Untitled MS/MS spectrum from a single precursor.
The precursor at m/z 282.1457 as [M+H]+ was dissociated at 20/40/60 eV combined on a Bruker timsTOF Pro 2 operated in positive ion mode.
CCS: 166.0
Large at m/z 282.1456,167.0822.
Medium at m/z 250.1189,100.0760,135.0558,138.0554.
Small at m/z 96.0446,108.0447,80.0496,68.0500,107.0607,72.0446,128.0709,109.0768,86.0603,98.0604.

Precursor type [M+H]+; M(neutral) = 282.1457 - 1.0073 = 281.1384 Da.
Within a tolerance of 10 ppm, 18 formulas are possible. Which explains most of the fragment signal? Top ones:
C13H19N3O4 +3.1 ppm, 99%
C11H21F2N3OS +3.9 ppm, 32%
C11H16FN7O -5.7 ppm, 34%
C8H20ClN7O2 +6.1 ppm, 28%
C8H17F2N7O2 -9.8 ppm, 22%
m/z 167.0822 fits C8H11N2O2+ from C13H19N3O4 but has no sub-formula in C11H16FN7O.
The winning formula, C13H19N3O4, shows a +3.1 ppm deviation and RDBE 6.
Observed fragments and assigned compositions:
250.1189 C12H16N3O3+, loss of methanol (CH4O)
167.0822 C8H11N2O2+, loss of C5H9NO2
138.0554 C7H8NO2+, loss of C6H12N2O2
135.0558 C7H7N2O+, loss of C6H13NO3
108.0447 C6H6NO+, loss of C7H14N2O3
100.0760 C5H10NO+, loss of C8H10N2O3; methylene-morpholinium
96.0446 C5H6NO+, loss of C8H14N2O3
Which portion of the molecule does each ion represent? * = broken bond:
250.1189 *C(=O)c1c(C)nn(CC(=O)N2CCOCC2)c1C
167.0822 *Cn1nc(C)c(C(=O)OC)c1C
Conclusion: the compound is COC(=O)c1c(C)nn(CC(=O)N2CCOCC2)c1C, formula C13H19N3O4.
